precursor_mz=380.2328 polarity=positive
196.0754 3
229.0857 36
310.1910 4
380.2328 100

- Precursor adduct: [M+H]+
- Which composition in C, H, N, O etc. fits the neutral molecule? C23H29N3O2
- formula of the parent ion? C23H30N3O2+
- Determine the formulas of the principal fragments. 310.1910 C19H24N3O+
- Groups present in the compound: amide, benzene ring, pyridine, piperidine
- Output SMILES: CC(C)C(=O)NCC1CCCN(C(=O)c2c3c(nc4ccccc24)CCC3)C1
- MS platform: Orbitrap ID-X
- Collision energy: 20% (normalized)
